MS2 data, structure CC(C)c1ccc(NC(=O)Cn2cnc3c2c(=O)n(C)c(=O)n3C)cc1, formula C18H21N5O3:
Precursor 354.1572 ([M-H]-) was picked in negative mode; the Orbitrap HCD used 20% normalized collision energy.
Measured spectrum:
LESS ABUNDANT (5 to 30%): 136.051	193.073 [C8H9N4O2-] | ABUNDANT (over 30%): 354.155 [C18H20N5O3-]	179.057 [C7H7N4O2-]
